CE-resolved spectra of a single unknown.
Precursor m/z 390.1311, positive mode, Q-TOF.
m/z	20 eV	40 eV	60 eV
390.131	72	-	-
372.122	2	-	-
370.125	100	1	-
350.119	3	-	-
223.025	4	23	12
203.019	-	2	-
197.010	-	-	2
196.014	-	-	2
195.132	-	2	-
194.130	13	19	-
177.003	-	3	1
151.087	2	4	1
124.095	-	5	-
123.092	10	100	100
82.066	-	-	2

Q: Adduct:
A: [M+H]+
Q: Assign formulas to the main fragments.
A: 370.125 C16H19ClF2N5O+, 223.025 C8H7ClF3N2+, 194.130 C10H16N3O+
Q: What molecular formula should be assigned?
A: C16H19ClF3N5O
Q: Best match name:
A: N-(2-{[3-chloro-5-(trifluoromethyl)pyridin-2-yl]amino}ethyl)-2-(1,3,5-trimethyl-1H-pyrazol-4-yl)acetamide
Q: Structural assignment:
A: FC(F)(F)c1cnc(NCCNC(=O)Cc2c(C)nn(C)c2C)c(Cl)c1
